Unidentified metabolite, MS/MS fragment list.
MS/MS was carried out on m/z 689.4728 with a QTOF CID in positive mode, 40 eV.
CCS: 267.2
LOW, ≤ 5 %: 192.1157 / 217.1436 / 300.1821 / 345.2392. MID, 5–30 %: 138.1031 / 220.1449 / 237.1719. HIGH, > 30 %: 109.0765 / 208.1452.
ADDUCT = [2M+H]+
NEUTRAL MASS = 344.2325
PRECURSOR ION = C36H57N12O2+
FRAGMENTS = 237.1719 C12H21N4O+, 208.1452 C11H18N3O+, 109.0765 C6H9N2+
FORMULA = C18H28N6O
RDBE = 8
GROUPS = lactam; secondary amine; pyrazole
SMILES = CCN1C(=O)CCC(CNCc2c(C)n[nH]c2C)C1c1cnn(C)c1
